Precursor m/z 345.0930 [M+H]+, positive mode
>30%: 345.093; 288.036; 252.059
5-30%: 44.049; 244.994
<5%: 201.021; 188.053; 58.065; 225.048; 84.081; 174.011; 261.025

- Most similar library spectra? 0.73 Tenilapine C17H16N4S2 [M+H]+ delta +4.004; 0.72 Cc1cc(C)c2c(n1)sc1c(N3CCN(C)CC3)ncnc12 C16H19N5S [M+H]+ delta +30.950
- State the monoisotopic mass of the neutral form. 344.0862
- Candidate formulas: C9H21ClN6O2S2 (+0.4 ppm), C17H17ClN4S (-1.5 ppm), C10H8F4N10 (-3.6 ppm), C12H21ClO9 (-4.9 ppm); 51 CHNOPSFCl formulas within 5 ppm
- Assigned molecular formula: C17H17ClN4S
- Suggested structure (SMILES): CN1CCN(c2ncnc3scc(-c4ccccc4Cl)c23)CC1
- Which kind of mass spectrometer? Orbitrap ID-X, MSn scans merged into one pseudo-MS2
- Energy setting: NCE 15/20/30/40/60 merged
